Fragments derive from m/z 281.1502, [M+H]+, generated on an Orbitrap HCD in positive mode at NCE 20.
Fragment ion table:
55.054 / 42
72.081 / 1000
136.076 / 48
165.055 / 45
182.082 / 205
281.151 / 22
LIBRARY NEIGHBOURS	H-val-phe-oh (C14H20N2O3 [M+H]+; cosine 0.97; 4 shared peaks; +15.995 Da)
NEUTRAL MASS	280.1423
FORMULA	C14H20N2O4
SMILES	C(=O)(O)C(Cc1ccc(O)cc1)NC(=O)C(N)C(C)C
NAME	Val-Tyr
